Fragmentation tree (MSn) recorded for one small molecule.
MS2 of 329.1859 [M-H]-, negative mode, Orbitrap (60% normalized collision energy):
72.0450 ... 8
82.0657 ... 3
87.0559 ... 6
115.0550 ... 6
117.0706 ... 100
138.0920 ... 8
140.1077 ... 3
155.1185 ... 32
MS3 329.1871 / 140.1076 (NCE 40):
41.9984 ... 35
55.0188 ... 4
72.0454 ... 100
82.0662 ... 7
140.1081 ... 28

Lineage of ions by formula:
C19H25N2O3-, minus C11H11NO2 gives C8H14NO-
1. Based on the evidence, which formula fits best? C19H26N2O3
2. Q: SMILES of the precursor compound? CC(C(=O)NC1CCCC1)N1CC(C(=O)O)C(c2ccccc2)C1
